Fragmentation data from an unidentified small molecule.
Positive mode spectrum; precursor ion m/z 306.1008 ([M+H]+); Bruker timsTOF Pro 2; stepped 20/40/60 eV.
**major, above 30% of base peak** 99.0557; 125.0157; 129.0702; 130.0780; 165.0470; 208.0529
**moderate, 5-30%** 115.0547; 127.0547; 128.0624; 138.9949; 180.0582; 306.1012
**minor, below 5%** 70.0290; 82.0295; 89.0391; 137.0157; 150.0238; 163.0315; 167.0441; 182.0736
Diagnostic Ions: 125.0157 = chlorobenzyl
Formula: C15H16ClN3O2
Rdbe: 9
Smiles: O=C(NCc1ccon1)N1CCCC1c1cccc(Cl)c1
